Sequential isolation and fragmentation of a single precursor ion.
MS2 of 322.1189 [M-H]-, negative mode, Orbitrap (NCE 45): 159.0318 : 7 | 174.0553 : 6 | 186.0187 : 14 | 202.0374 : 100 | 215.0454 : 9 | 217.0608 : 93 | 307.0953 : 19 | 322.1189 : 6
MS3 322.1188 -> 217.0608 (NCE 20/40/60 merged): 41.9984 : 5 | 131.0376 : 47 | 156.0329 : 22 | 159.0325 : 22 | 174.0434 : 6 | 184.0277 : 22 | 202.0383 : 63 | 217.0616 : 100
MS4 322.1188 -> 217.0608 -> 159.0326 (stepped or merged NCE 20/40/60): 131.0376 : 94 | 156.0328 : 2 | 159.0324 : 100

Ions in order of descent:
C18H16N3O3- -(C7H7N)-> C11H9N2O3- -(C2H4NO)-> C9H5NO2-
formula	C18H17N3O3
smiles	N(CCc1ccccn1)C(=O)c1c[nH]c2cc(OC)ccc2c1=O
